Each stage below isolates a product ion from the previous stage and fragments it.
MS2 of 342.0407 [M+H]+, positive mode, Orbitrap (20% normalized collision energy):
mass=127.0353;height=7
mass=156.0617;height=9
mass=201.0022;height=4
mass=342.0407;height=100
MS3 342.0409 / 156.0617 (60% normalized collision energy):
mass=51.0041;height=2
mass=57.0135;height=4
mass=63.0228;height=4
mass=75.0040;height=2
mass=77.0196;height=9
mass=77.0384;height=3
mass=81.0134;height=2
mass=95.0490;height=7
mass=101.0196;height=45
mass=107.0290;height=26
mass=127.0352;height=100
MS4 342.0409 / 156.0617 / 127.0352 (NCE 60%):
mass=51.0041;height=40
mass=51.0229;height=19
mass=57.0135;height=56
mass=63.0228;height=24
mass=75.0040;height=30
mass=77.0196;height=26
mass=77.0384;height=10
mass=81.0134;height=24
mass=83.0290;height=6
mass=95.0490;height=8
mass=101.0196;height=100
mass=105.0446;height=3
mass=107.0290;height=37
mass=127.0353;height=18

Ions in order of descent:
C14H15BrF2N3+, minus C6H7BrN2 gives C8H8F2N+, minus CH3N gives C7H5F2+
Provide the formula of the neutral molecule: C14H14BrF2N3
Structural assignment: Fc1ccc(CN2CC(Cn3cc(Br)cn3)C2)cc1F
